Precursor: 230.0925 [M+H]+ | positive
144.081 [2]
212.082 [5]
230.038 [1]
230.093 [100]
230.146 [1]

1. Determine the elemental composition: C12H11N3O2
2. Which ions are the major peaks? 212.082 C12H10N3O+
3. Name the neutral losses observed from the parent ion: H2O (water) to 212.082
4. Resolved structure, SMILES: O=C(O)c1nc(C2CC2)n(-c2ccccc2)n1
5. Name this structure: 5-cyclopropyl-1-phenyl-1H-1,2,4-triazole-3-carboxylic acid
6. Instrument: Orbitrap ID-X
7. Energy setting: NCE 20%
